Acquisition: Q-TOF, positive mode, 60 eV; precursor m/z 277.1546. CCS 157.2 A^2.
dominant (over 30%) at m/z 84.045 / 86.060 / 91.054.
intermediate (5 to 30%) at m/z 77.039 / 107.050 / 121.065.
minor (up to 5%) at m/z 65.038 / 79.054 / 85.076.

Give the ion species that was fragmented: [M+H]+
How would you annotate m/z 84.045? C4H6NO+
Which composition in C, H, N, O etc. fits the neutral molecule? C15H20N2O3
Moieties: amide; lactam; benzene ring
Predicted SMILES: Cc1ccccc1OCC(C)NC(=O)C1CCC(=O)N1
Which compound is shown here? N-[1-(2-methylphenoxy)propan-2-yl]-5-oxopyrrolidine-2-carboxamide
